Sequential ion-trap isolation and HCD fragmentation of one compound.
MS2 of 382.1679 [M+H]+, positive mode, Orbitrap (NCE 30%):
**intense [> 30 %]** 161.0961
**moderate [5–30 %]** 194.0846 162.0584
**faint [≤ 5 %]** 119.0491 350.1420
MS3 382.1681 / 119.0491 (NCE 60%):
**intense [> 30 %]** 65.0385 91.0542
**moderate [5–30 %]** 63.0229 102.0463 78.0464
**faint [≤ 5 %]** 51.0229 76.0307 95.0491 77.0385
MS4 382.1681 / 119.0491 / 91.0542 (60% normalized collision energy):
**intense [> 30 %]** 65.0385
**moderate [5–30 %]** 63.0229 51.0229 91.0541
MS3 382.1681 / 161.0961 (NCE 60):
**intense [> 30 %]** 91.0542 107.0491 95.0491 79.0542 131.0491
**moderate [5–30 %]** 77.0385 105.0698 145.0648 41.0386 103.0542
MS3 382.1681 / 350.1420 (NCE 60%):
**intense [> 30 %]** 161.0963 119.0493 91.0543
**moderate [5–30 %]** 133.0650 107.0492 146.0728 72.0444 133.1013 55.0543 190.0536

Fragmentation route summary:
C19H28NO5S+, minus C11H21NO4S gives C8H7O+, minus CO gives C7H7+
C19H28NO5S+, minus C8H15NO4S gives C11H13O+
C19H28NO5S+, minus CH4O gives C18H24NO4S+
Elemental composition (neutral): C19H27NO5S
Translate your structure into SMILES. COCCN(C(=O)C1CC(C)(C)Oc2ccccc21)C1CCS(=O)(=O)C1
